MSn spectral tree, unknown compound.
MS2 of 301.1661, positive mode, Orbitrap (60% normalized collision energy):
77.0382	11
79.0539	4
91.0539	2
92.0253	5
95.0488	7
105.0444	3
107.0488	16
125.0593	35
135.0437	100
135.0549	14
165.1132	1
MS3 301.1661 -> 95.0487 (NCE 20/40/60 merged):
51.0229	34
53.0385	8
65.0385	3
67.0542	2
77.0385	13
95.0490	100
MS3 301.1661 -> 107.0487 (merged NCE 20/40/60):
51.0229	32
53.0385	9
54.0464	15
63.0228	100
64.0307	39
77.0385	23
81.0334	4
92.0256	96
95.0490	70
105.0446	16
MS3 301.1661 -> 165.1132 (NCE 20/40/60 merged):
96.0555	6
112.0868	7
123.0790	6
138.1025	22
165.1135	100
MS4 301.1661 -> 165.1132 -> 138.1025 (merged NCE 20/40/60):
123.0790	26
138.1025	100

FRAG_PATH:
C16H21N4O2+ -(C10H14N4O)-> C6H7O+
C16H21N4O2+ -(C9H14N4O)-> C7H7O+
C16H21N4O2+ -(C8H8O2)-> C8H13N4+ -(CHN)-> C7H12N3+
Adduct: [M+H]+
Formula: C16H20N4O2
Smiles: N1(C(=O)c2cccc(OC)c2)CCn2c(nnc2C(C)C)C1
Name: 7-(3-METHOXYBENZOYL)-3-(PROPAN-2-YL)-5H,6H,7H,8H-[1,2,4]TRIAZOLO[4,3-A]PYRAZINE
